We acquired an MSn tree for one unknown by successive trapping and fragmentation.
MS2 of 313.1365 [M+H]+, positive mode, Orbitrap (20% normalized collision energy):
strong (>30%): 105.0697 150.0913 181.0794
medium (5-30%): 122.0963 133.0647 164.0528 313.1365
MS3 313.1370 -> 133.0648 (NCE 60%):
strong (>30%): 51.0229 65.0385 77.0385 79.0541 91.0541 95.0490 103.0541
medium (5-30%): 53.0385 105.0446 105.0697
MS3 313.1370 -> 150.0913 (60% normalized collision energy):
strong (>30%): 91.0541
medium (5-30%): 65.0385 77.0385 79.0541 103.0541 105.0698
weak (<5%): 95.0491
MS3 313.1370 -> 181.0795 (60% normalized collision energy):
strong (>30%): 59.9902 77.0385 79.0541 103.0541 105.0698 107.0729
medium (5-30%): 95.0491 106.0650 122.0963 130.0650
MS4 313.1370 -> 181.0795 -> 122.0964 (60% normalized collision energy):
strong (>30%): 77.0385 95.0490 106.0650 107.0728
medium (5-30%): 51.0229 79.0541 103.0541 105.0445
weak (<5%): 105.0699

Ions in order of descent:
C18H21N2OS+ -(C9H12N2S)-> C9H9O+
C18H21N2OS+ -(C9H8O)-> C9H13N2S+ -(CHNS)-> C8H12N+
1. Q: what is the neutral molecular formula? C18H20N2OS
2. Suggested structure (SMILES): c1cc(C)c(C)c(NC(S)=NC(=O)CCc2ccccc2)c1
